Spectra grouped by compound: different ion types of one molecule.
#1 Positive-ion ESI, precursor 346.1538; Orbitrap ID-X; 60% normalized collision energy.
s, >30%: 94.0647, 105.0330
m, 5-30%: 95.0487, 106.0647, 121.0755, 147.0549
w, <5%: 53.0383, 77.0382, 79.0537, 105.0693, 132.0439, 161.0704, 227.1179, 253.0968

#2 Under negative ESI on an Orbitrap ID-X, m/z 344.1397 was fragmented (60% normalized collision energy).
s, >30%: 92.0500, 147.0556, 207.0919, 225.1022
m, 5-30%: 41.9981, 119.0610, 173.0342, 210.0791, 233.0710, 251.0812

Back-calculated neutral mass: 345.1465 from 346.1538 as [M+H]+, 345.1470 from 344.1397 as [M-H]-.
{"formula": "C21H19N3O2", "fragments": "from the [M+H]+ precursor, 147.0549 C8H7N2O+; 121.0755 C7H9N2+; 106.0647 C7H8N+; 105.0330 C7H5O+; 94.0647 C6H8N+", "smiles": "Cc1cc(NC(=O)Nc2ccccc2)ccc1NC(=O)c1ccccc1"}
